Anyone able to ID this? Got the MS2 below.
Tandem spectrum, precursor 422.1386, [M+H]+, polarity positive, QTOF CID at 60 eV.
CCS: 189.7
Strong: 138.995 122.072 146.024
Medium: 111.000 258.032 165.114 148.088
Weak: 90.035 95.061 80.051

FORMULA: C22H20ClN5O2
SMILES: O=C(Nc1ccccc1C(=O)N1CCN(c2ncccn2)CC1)c1ccc(Cl)cc1
